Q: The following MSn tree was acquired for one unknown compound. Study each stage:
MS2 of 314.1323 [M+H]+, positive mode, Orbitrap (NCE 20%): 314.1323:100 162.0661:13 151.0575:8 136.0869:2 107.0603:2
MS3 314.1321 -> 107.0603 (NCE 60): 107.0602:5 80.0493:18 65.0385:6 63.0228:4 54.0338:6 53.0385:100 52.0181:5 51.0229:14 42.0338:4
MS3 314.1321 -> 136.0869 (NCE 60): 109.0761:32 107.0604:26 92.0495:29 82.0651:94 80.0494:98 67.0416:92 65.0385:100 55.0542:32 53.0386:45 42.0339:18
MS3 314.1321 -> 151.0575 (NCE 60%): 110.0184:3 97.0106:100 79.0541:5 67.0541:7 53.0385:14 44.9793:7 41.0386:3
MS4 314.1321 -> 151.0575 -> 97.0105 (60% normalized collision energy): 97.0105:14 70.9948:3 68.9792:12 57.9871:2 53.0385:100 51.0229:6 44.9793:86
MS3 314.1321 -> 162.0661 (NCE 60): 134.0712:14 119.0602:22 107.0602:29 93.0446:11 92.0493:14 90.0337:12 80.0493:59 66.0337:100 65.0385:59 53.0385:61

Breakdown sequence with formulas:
C17H20N3OS+ -(C11H13NOS)-> C6H7N2+
C17H20N3OS+ -(C10H10OS)-> C7H10N3+
C17H20N3OS+ -(C8H9N3O)-> C9H11S+ -(C4H6)-> C5H5S+
C17H20N3OS+ -(C9H12S)-> C8H8N3O+
Provide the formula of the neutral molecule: C17H19N3OS. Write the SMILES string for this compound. O=C(N1CCc2ncncc2C1)C1(c2cccs2)CCCC1.
